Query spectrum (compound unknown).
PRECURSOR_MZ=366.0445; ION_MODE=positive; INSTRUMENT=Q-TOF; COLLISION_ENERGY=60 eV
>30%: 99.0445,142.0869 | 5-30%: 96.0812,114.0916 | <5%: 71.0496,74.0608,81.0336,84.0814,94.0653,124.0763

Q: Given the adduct [M+H]+, what is the neutral mass? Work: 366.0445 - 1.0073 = 365.0372 Da.
The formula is C15H16BrN3O3 (-0.8 ppm, RDBE 9).
The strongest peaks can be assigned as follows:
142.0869 C7H12NO2+, loss of C8H5BrN2O
114.0916 C6H12NO+, loss of C9H5BrN2O2
99.0445 C5H7O2+, loss of C10H10BrN3O
96.0812 C6H10N+, loss of C9H7BrN2O3
84.0814 C5H10N+, loss of C10H7BrN2O3; tetrahydropyridinium (piperidine type)
What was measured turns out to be c1c(Br)cccc1-c1noc(CN2CCCC(C(=O)O)C2)n1, i.e. C15H16BrN3O3.
